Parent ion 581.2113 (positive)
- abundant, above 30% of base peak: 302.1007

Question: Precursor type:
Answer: [2M+Na]+
Question: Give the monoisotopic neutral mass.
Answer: 279.1107
Question: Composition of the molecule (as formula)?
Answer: C14H17NO5
Question: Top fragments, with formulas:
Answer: 302.1007 C14H17NNaO5+
Question: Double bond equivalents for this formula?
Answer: 7
Question: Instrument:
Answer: Bruker timsTOF Pro 2
Question: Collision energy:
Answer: 20 eV
Question: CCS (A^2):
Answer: 225.8
